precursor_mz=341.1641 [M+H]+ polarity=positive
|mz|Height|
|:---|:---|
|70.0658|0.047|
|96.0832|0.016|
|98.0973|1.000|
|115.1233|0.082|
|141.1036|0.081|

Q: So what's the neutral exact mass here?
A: 340.1569
Q: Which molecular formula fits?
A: C15H24N4O3S
Q: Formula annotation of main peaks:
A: 141.1036 C7H13N2O+, 115.1233 C6H15N2+, 98.0973 C6H12N+, 70.0658 C4H8N+
Q: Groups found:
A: tertiary amine; sulfonamide; urea; benzene ring; piperidine
Q: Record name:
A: 3-(1-methylpiperidin-3-yl)-1-[2-(4-sulfamoylphenyl)ethyl]urea
Q: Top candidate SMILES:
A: O=S(N)(=O)c1ccc(CCNC(=O)NC2CCCN(C)C2)cc1
Q: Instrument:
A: Bruker timsTOF Pro 2
Q: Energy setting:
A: 40 eV
Q: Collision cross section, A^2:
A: 171.0
